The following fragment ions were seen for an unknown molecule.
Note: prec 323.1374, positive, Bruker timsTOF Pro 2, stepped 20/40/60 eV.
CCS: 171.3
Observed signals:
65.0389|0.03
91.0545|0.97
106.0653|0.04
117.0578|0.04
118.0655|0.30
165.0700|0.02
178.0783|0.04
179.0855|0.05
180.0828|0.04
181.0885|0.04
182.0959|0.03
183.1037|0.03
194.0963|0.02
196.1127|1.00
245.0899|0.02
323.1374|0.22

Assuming [M+H]+, subtracting the adduct gives 323.1374 - 1.0073 = 322.1301 Da for the neutral.
Mass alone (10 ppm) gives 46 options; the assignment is C17H17F3N2O, error +2.6 ppm, RDBE 9.
Major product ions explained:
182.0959 C13H12N+, loss of C4H6F3NO
181.0885 C13H11N+, loss of C4H7F3NO
179.0855 C14H11+, loss of C3H7F3N2O
118.0655 C8H8N+, loss of C9H10F3NO
117.0578 C8H7N+, loss of C9H11F3NO
106.0653 C7H8N+, loss of C10H10F3NO
91.0545 C7H7+, loss of C10H11F3N2O; benzyl/tropylium
Fragment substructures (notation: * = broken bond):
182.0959 *Nc1ccccc1Cc1ccccc1
181.0885 *Nc1ccccc1Cc1ccccc1
118.0655 *CNc1ccccc1C*
117.0578 *CNc1ccccc1C*
The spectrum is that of 2-[(2-benzylphenyl)amino]-N-(2,2,2-trifluoroethyl)acetamide, C17H17F3N2O, SMILES O=C(CNc1ccccc1Cc1ccccc1)NCC(F)(F)F.
